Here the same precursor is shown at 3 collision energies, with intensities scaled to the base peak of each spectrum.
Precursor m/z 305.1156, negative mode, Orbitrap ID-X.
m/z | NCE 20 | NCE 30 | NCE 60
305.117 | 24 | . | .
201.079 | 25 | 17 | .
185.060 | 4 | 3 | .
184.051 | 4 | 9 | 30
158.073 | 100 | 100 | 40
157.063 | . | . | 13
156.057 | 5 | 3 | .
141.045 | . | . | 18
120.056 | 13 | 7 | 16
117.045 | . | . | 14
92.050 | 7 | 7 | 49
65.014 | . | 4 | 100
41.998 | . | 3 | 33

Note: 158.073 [C9H8N3-] is the top peak at low CE, replaced by 65.014 [C3HN2-] once the energy is high.
adduct	[M-H]-
fragments	201.079 C10H9N4O-; 184.051 C10H6N3O-; 158.073 C9H8N3-; 157.063 C9H7N3-; 141.045 C9H5N2-; 120.056 C6H6N3-; 65.014 C3HN2-; 41.998 CNO-
formula	C16H14N6O
smiles	n1cccc(C=NNC(=O)c2cnn(-c3ccccc3)c2N)c1
name	5-amino-1-phenyl-N'-(3-pyridinylmethylene)-1H-pyrazole-4-carbohydrazide
